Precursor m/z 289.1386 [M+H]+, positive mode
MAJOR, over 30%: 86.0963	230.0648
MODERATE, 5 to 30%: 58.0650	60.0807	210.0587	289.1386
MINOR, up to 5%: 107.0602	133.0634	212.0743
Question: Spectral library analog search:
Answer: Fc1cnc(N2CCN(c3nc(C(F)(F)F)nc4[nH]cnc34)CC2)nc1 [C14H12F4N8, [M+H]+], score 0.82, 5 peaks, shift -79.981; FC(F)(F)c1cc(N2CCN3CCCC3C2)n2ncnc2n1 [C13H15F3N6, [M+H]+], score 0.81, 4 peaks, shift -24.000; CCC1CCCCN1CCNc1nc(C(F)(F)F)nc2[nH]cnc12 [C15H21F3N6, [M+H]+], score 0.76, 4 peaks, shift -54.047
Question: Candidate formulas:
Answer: C7H21ClN6O4 (+0.1 ppm), C11H15F3N6 (+1.0 ppm), C13H21FN2O2S (+1.9 ppm), C12H23ClF2O3 (+3.3 ppm); 15 CHNOPSFCl formulas within 5 ppm
Question: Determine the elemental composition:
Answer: C11H15F3N6
Question: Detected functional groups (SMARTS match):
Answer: tertiary amine, trifluoromethyl
Question: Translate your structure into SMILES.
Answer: CCN(C)CCNc1ccc2nnc(C(F)(F)F)n2n1
Question: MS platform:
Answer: Orbitrap ID-X
Question: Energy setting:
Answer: 30% (normalized)
